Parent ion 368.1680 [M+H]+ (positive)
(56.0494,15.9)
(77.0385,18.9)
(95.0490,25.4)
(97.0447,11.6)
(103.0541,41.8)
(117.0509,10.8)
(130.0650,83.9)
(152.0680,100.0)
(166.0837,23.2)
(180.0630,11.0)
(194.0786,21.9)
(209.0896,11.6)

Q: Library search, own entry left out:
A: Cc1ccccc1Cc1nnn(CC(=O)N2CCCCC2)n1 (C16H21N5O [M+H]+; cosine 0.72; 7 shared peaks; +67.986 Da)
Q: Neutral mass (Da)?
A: 367.1620
Q: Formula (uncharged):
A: C17H20F3N5O
Q: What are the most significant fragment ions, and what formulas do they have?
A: 194.0786 C8H11F3NO+, 166.0837 C7H11F3N+, 152.0680 C6H9F3N+, 103.0541 C8H7+, 95.0490 C6H7O+
Q: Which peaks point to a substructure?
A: 77.0385 = phenyl
Q: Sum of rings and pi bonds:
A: 9
Q: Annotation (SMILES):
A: Cc1ccc(Cc2nnn(CC(=O)N3CCCC(C(F)(F)F)C3)n2)cc1
Q: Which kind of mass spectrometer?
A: Orbitrap ID-X, MSn scans merged into one pseudo-MS2
Q: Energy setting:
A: merged NCE 20/30/40/60
